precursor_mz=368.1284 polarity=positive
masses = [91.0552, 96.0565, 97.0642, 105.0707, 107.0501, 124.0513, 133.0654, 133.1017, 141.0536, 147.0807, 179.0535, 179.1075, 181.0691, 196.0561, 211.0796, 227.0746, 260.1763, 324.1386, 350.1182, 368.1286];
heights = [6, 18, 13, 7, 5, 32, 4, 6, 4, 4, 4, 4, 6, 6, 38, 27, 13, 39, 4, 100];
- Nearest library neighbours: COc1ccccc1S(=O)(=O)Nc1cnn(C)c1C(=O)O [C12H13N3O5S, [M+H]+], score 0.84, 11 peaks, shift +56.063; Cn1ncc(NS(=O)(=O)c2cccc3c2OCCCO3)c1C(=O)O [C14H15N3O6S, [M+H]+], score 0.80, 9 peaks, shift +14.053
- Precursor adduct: [M+H]+
- Predicted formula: C16H21N3O5S
- formula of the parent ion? C16H22N3O5S+
- Assign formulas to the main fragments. 324.1386 C15H22N3O3S+, 211.0796 C11H15O2S+, 124.0513 C5H6N3O+
- Any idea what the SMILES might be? COc1ccc(C(C)(C)C)cc1S(=O)(=O)Nc1cnn(C)c1C(=O)O
- Which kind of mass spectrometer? Bruker timsTOF Pro 2
- CE: 20/40/60 eV combined
- Collision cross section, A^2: 192.3
